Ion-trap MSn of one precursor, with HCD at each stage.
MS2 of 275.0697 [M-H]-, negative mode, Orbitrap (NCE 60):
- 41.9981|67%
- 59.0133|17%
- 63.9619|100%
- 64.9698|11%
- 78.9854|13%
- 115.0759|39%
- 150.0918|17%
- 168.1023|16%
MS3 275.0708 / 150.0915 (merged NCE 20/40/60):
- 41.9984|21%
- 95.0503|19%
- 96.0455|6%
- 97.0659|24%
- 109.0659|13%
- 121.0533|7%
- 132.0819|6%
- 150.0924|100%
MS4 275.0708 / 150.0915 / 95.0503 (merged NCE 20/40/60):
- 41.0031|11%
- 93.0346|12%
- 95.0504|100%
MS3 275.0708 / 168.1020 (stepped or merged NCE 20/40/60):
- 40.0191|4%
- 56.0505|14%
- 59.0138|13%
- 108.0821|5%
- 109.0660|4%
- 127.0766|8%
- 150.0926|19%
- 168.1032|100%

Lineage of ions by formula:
C10H15N2O5S-, minus CH3NO4S gives C9H12NO-, minus C3H5N gives C6H7O-
C10H15N2O5S-, minus CHNO3S gives C9H14NO2-
Formula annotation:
C10H16N2O5S
Can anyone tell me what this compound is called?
Biotin sulfone
2D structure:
O=C(O)CCCCC1C2NC(=O)NC2CS1(=O)=O
